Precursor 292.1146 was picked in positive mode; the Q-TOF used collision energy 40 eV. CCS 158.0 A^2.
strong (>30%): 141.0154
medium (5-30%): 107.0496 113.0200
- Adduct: [M+H]+
- So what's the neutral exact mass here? 291.1071
- Possible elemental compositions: C16H15F2NO2 (+0.8 ppm), C11H18FN3O3S (+7.0 ppm), C8H20ClF2N5S (-7.8 ppm), C10H20ClF2NO4 (+8.4 ppm), C9H20F2NO5P (+9.0 ppm); 33 CHNOPSFCl formulas within 10 ppm
- Molecular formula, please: C16H15F2NO2
- Exercise: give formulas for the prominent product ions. 141.0154 C7H3F2O+, 113.0200 C6H3F2+, 107.0496 C7H7O+
- Can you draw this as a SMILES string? O=C(NCCCc1ccc(O)cc1)c1ccc(F)cc1F
